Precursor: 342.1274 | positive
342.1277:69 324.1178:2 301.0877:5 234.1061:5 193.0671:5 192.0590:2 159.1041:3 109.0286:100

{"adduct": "[M+H]+", "formula": "C18H19N3O2S", "fragments": "301.0877 C15H15N3O2S+, 234.1061 C12H16N3S+, 109.0286 C6H5O2+", "smiles": "C=CCn1c(C)cc(-c2csc(NC(=O)c3ccoc3C)n2)c1C", "instrument": "Bruker timsTOF Pro 2", "collision_energy": "stepped 20/40/60 eV", "ccs": "185.5"}
